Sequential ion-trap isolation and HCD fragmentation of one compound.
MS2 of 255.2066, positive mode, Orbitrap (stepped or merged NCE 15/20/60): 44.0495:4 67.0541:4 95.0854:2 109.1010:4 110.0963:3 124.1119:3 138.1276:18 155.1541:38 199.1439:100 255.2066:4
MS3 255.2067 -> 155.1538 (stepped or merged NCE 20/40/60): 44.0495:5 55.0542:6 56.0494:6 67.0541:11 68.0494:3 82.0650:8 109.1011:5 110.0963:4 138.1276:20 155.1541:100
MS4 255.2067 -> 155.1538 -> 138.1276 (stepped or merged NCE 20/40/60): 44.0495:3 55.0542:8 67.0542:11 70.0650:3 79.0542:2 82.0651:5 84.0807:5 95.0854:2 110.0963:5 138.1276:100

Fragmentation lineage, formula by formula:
C14H27N2O2+ -(C5H8O2)-> C9H19N2+ -(H3N)-> C9H16N+
Adduct	[M+H]+
Formula	C14H26N2O2
Smiles	CC(C)(C)OC(=O)N1CCC2(CCCNC2)CC1
